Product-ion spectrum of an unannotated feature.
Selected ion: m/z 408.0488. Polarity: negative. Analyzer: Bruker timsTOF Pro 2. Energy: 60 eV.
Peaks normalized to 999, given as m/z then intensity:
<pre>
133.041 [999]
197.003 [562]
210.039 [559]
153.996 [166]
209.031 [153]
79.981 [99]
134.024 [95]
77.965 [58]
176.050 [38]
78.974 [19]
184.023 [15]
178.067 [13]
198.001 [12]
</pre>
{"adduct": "[M-H]-", "formula": "C20H15N3O3S2", "smiles": "NS(=O)(=O)c1cccc(NC(=O)c2cc(-c3cccs3)nc3ccccc23)c1"}
